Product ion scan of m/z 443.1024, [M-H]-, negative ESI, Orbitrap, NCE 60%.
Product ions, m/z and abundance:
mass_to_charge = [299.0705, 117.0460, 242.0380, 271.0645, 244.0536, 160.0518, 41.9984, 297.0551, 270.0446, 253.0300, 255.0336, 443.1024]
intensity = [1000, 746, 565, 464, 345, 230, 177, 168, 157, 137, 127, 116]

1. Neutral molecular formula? C23H17ClN6O2
2. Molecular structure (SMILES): O=c1c2c(nc3cc(-c4ccccc4Cl)[nH]n13)CN(C(=O)c1ccc3nc[nH]c3c1)CC2
